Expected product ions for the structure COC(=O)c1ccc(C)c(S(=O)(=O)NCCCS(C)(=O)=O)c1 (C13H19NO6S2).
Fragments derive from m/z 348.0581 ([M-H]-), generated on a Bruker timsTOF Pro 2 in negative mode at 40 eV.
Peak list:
major (above 30% of base peak): 78.986 [CH3O2S-], 228.034 [C9H10NO4S-]
moderate (5-30%): 63.963 [O2S-], 105.059, 149.048, 149.061 [C9H9O2-], 164.071, 213.019, 213.023 [C9H9O4S-]
